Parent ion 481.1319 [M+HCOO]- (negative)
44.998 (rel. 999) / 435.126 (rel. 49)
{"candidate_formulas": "C20H25ClN4O3S (+0.2 ppm), C13H25FN2O13 (-0.8 ppm), C18H27ClFN2O5P (+1.6 ppm), C13H28Cl2FN6O3P (+3.5 ppm), C18H21F5N4OS (-4.4 ppm); 130 CHNOPSFCl formulas within 5 ppm", "formula": "C20H25ClN4O3S", "precursor_ion": "C21H26ClN4O5S-", "smiles": "CCn1c(CNC(=O)C2CCC2)nc2c1CN(S(=O)(=O)c1ccc(Cl)cc1)CC2", "instrument": "Orbitrap ID-X", "collision_energy": "20% (normalized)"}
